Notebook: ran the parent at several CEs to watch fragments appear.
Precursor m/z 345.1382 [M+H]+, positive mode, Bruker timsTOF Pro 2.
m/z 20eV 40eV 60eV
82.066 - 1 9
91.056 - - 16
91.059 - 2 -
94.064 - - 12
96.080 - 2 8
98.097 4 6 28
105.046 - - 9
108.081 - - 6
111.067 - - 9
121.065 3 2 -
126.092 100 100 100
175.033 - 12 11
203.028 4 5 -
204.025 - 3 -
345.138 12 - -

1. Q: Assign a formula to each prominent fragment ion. 175.033 C9H7N2S+, 126.092 C7H12NO+, 98.097 C6H12N+, 94.064 C6H8N+, 91.056 C7H7+
2. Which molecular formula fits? C17H20N4O2S
3. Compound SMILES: O=C(Cc1csc(-c2ccccn2)n1)NC1CC1N1CCOCC1
